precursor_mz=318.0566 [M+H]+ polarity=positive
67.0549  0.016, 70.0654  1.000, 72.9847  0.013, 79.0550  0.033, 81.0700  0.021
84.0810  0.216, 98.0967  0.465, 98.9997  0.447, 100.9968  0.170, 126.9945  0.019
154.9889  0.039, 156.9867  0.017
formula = C13H16ClNO4S
precursor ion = C13H17ClNO4S+
smiles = O=C(O)c1ccc(Cl)c(S(=O)(=O)N2CCCCCC2)c1
instrument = Bruker timsTOF Pro 2
collision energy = 60 eV
ccs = 164.2
